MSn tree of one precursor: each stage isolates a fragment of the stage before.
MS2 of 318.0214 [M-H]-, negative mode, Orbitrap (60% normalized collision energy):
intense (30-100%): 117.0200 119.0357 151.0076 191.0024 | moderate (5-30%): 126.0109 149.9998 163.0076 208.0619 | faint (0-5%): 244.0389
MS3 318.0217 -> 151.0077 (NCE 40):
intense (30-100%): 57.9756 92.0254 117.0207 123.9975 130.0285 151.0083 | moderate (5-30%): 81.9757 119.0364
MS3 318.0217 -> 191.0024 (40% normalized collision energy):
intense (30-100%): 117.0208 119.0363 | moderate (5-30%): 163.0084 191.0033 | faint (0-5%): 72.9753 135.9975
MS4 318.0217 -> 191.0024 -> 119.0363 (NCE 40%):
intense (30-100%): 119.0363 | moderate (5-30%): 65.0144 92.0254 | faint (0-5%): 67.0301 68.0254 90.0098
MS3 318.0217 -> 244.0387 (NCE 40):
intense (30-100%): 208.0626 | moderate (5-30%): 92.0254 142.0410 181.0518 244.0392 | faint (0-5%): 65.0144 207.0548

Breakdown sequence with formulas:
C13H9ClN5OS- -(C8H6ClNO)-> C5H3N4S-
1. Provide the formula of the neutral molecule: C13H10ClN5OS
2. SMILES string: O=C(CSc1ncnc2nc[nH]c12)Nc1ccccc1Cl
